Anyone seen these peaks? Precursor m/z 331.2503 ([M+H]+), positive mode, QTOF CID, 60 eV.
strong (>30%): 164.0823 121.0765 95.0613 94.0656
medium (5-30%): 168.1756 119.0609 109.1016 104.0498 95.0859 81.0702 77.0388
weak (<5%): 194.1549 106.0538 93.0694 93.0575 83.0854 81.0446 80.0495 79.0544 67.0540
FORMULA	C19H30N4O
FRAGMENTS	164.0823 C8H10N3O+; 121.0765 C7H9N2+; 104.0498 C7H6N+; 95.0613 C5H7N2+; 94.0656 C6H8N+
SMILES	O=C(NC1CCc2[nH]cnc2C1)N1CCCC2(CCCCC2)CC1
